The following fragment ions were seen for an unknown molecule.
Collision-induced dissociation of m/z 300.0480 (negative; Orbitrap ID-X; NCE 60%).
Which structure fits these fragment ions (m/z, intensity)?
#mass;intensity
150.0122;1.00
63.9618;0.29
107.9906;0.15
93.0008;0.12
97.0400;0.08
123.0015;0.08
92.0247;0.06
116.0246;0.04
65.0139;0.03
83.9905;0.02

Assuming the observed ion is [M-H]-, M is 300.0480 + 1.0073 = 301.0553 Da.
Accurate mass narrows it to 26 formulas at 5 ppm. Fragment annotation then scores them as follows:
C10H17ClFNO4S +0.6 ppm, 81%
C11H15N3O3S2 -0.7 ppm, 100%
C9H17FNO5PS +1.2 ppm, 89%
C9H9F2N7OS -1.5 ppm, 85%
Only C11H15N3O3S2 explains m/z 97.0400, assigning it to C4H5N2O-; C9H17FNO5PS does not.
Fragment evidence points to C11H15N3O3S2; deviation -0.7 ppm, 6 rings plus double bonds.
Observed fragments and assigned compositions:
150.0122 C6H4N3S-, loss of C5H10O3S
107.9906 C5H2NS-, loss of C6H12N2O3S
97.0400 C4H5N2O-, loss of C7H9NO2S2
93.0008 C2H5O2S-, loss of C9H9N3OS
63.9618 O2S-, loss of C11H14N3OS
Substructures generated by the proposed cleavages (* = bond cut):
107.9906 *Nc1cc(*)sc1C
97.0400 *c1nnc(CC)o1
93.0008 *S(=O)(=O)CC
Hit: N-[5-(5-ETHYL-1,3,4-OXADIAZOL-2-YL)-2-METHYLTHIOPHEN-3-YL]ETHANE-1-SULFONAMIDE, C11H15N3O3S2, N(c1cc(-c2nnc(CC)o2)sc1C)S(=O)(=O)CC
